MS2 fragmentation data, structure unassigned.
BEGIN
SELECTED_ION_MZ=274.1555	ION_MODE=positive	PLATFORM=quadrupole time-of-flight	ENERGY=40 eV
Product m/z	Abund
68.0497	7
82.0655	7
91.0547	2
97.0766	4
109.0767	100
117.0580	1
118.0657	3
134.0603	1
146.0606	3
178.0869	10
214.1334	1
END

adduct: [M+H]+
formula: C15H19N3O2
smiles: COC(=O)c1cc(NCc2cn(C)nc2C)ccc1C
